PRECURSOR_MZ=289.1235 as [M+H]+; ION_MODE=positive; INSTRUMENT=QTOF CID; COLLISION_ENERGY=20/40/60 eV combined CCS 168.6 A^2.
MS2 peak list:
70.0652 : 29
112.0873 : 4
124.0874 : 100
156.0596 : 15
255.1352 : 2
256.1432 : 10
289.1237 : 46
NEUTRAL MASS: 288.1157
PRECURSOR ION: C13H17N6S+
FRAGMENTS: 156.0596 C6H10N3S+, 124.0874 C6H10N3+, 112.0873 C5H10N3+
FORMULA: C13H16N6S
RDBE: 9
GROUPS: nitrile, thioether
NAME: 3-{[(5-ethyl-4-methyl-4H-1,2,4-triazol-3-yl)methyl]sulfanyl}-5,6-dimethylpyridazine-4-carbonitrile
SMILES: n1nc(CSc2nnc(C)c(C)c2C#N)n(C)c1CC
